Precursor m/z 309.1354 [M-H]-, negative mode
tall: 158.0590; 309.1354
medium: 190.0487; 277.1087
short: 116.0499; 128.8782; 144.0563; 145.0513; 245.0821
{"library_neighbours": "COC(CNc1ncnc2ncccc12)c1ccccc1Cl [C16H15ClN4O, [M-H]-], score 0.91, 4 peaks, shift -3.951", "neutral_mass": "310.1430", "candidate_formulas": "C13H23FO7 (-0.3 ppm), C17H18N4O2 (-1.0 ppm), C9H20ClFN8O (-1.9 ppm), C10H18N10S (-3.2 ppm); 18 CHNOPSFCl formulas within 5 ppm", "formula": "C17H18N4O2", "smiles": "C(Nc1ncnc2cnccc12)C(OC)c1ccccc1OC", "name": "N-[2-Methoxy-2-(2-methoxyphenyl)ethyl]pyrido[3,4-d]pyrimidin-4-amine", "instrument": "Orbitrap ID-X", "collision_energy": "stepped or merged NCE 20/30/60"}
